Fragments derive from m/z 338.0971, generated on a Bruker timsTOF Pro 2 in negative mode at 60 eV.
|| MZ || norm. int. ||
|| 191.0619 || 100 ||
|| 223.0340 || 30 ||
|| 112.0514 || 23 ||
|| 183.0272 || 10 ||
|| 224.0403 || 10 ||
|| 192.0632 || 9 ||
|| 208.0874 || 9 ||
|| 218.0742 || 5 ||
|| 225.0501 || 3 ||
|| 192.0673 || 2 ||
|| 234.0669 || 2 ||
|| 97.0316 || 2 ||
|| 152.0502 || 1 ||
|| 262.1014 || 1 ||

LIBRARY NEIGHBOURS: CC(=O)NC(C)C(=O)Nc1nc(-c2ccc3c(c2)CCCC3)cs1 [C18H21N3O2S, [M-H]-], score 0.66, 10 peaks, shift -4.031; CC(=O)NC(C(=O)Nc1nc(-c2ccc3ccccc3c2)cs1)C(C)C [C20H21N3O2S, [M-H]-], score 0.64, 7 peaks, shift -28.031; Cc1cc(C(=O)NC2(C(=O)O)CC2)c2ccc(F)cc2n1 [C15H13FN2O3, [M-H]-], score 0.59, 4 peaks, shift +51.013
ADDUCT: [M-H]-
CANDIDATE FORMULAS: C18H17N3O2S (+0.7 ppm), C12H22ClF4NOS (-0.9 ppm), C9H18ClN7O5 (-4.2 ppm), C20H15F2NO2 (-8.0 ppm), C15H18ClF4NO (+9.1 ppm); 71 CHNOPSFCl formulas within 10 ppm
FORMULA: C18H17N3O2S
FRAGMENTS: 223.0340 C13H7N2S-
SMILES: CC(NC(C)=O)C(=O)Nc1nc(-c2cccc3ccccc23)cs1
